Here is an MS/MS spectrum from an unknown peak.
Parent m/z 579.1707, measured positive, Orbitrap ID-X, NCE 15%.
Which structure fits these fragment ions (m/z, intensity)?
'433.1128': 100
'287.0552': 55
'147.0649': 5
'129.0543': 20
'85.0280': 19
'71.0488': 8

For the [M+H]+ case the neutral comes to 579.1707 - 1.0073 = 578.1634 Da.
There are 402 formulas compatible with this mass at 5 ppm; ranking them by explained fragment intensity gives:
C20H31Cl2F3N6O6 0.0 ppm, 100%
C21H23FN10O9 +0.1 ppm, 100%
C27H30O14 -0.2 ppm, 100%
C23H26F4N4O9 -0.3 ppm, 100%
Result: C27H30O14 (-0.2 ppm, RDBE 13). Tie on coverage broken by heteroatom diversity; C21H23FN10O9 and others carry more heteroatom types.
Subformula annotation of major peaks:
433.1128 C21H21O10+, loss of an anhydro-deoxyhexose (C6H10O4)
287.0552 C15H11O6+, loss of C12H20O8
129.0543 C6H9O3+, loss of C21H22O11
85.0280 C4H5O2+, loss of C23H26O12
71.0488 C4H7O+, loss of C23H24O13
Fragment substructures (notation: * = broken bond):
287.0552 *Oc1cc(O)c2c(=O)c(O*)c(-c3ccc(O)cc3)oc2c1
NPClassifier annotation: Shikimates and Phenylpropanoids; Flavonoids; Flavonols
Assigned: Kaempferitrin / C27H30O14 / CC1OC(Oc2cc(O)c3c(=O)c(OC4OC(C)C(O)C(O)C4O)c(-c4ccc(O)cc4)oc3c2)C(O)C(O)C1O
